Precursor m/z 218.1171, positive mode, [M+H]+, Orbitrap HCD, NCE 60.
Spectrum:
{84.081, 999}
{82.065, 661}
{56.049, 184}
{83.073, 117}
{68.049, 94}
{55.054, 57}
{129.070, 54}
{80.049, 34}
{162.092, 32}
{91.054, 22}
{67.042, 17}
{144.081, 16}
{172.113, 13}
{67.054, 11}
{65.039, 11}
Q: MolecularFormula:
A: C13H15NO2
Q: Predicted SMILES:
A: O=C1C=C2C=CC3CC2(O1)C1CCCCN31
